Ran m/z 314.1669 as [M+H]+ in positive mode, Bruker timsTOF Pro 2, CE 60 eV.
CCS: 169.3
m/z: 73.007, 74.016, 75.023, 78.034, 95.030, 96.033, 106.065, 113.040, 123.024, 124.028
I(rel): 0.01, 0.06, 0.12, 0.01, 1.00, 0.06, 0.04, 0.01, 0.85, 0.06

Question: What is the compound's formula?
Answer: C18H20FN3O
Question: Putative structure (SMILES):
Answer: O=C(c1ccc(F)cc1)N1CCN(CCc2cccnc2)CC1
